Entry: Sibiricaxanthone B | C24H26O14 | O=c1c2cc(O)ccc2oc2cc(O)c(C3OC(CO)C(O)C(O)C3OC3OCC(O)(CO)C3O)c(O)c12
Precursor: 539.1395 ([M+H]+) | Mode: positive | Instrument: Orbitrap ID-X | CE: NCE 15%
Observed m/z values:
Dominant [>30%]: m/z 287.055,389.087,407.098
Intermediate [5-30%]: m/z 311.055,341.066,353.066,371.076
Minor [<5%]: m/z 133.049,245.044,257.046,539.141
